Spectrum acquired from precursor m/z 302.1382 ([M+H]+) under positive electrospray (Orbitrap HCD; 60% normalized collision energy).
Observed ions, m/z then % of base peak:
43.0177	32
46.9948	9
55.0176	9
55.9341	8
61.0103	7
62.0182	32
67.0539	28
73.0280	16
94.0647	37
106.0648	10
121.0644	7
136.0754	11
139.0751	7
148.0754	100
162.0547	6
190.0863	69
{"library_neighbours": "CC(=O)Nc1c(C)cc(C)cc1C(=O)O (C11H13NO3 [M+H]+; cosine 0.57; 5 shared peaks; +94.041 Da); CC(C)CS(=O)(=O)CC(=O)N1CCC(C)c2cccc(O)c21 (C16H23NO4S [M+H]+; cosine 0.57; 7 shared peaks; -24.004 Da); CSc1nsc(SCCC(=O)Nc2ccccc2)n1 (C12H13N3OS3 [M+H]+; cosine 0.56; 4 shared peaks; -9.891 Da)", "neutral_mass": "301.1314", "candidate_formulas": "C17H19NO4 (-1.6 ppm), C11H20N5O3P (+1.8 ppm), C8H21FN5O4P (-2.0 ppm), C7H21Cl2N9 (+4.1 ppm); 16 CHNOPSFCl formulas within 5 ppm", "formula": "C17H19NO4", "precursor_ion": "C17H20NO4+", "rdbe": "9", "smiles": "CC(=O)c1cccc(NC(=O)C2C3CCC(C3)C2C(=O)O)c1"}
